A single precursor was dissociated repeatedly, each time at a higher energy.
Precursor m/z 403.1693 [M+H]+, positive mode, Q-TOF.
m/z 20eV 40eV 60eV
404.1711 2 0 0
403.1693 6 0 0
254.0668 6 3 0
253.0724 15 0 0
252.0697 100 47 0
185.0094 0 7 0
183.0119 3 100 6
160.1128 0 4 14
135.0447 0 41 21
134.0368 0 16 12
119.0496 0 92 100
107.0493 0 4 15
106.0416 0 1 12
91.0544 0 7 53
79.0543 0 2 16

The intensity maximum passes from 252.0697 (C12H14NO3S+) at low energy to 119.0496 (C8H7O+) at high energy.
Q: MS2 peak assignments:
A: 252.0697 C12H14NO3S+; 183.0119 C8H7O3S+; 135.0447 C8H7O2+; 134.0368 C8H6O2+; 119.0496 C8H7O+; 107.0493 C7H7O+; 106.0416 C7H6O+; 91.0544 C7H7+
Q: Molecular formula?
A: C21H26N2O4S
Q: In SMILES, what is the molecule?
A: CCCOc1ccccc1NC(=O)c1cc(S(=O)(=O)N2CCCC2)ccc1C
